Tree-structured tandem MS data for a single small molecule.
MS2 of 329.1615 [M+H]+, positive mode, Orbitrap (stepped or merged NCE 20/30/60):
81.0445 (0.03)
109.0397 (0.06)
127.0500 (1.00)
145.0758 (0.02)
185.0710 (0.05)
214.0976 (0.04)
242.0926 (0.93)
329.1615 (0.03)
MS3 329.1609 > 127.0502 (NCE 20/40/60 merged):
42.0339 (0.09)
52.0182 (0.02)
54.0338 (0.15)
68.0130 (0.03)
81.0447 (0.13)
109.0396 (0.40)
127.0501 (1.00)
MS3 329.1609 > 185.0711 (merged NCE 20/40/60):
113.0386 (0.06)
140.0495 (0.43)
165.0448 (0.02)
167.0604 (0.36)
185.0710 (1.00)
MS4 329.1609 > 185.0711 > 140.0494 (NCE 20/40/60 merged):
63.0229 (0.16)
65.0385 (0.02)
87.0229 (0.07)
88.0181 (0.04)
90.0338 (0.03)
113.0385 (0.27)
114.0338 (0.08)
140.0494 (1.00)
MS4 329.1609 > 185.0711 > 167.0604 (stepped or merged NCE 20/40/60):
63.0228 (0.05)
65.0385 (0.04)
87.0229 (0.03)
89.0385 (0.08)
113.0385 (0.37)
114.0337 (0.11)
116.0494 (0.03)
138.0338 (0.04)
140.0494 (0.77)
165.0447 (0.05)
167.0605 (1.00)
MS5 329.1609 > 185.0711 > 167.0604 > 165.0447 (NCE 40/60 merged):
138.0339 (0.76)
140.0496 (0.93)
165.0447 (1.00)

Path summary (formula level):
C17H21N4O3+ -(C6H12N2O2)-> C11H9N2O+ -(CH3NO)-> C10H6N+
C17H21N4O3+ -(C6H12N2O2)-> C11H9N2O+ -(H2O)-> C11H7N2+ -(H2)-> C11H5N2+
{"formula": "C17H20N4O3", "smiles": "Cc1ccc(NC(=O)c2cn(C)cn2)cc1C(=O)N1CCOCC1"}
